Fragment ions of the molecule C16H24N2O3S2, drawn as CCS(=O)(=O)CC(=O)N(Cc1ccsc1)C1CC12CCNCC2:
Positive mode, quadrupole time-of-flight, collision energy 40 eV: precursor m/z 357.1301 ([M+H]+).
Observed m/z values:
mz,intensity
97.0108,100
99.0066,5
108.0812,8
109.0880,4
110.0965,9
357.1300,3
CCS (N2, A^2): 178.7
